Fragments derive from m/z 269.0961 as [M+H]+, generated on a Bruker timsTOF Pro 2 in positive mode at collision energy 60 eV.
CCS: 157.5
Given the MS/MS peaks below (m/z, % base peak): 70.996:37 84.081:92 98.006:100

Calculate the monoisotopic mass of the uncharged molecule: 268.0882. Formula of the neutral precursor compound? C12H16N2O3S. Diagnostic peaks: 84.081 = tetrahydropyridinium (piperidine type). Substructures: carboxylic acid; amide; piperidine; thiazole. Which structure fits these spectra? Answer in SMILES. O=C(O)CC1CCCCN1C(=O)Cc1cscn1.
